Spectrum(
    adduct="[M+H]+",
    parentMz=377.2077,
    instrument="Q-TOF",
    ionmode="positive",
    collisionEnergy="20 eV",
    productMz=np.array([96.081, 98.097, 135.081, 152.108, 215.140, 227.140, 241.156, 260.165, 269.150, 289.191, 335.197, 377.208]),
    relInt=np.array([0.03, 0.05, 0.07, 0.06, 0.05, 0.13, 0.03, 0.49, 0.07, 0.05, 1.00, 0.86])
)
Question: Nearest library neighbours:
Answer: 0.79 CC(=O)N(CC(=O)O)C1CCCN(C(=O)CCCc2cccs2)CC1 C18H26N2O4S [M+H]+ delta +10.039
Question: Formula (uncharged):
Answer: C20H28N2O5
Question: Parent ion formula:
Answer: C20H29N2O5+
Question: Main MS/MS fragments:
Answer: 335.197 C18H27N2O4+, 269.150 C13H21N2O4+, 260.165 C16H22NO2+, 227.140 C11H19N2O3+, 215.140 C10H19N2O3+, 152.108 C9H14NO+, 135.081 C9H11O+, 98.097 C6H12N+
Question: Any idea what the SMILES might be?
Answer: CC(=O)N(CC(=O)O)C1CCCN(C(=O)C(C)Oc2cccc(C)c2)CC1
